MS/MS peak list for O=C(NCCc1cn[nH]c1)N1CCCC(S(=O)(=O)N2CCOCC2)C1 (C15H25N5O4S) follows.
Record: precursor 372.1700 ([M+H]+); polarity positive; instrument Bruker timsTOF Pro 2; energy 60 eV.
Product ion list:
(67.0550 3%), (70.0296 2%), (82.0293 4%), (82.0658 6%), (84.0813 100%), (88.0765 4%), (95.0609 10%), (98.0605 2%), (100.0760 3%), (110.0601 5%), (114.0555 3%), (126.0919 3%), (197.1280 3%)
CCS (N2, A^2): 179.7
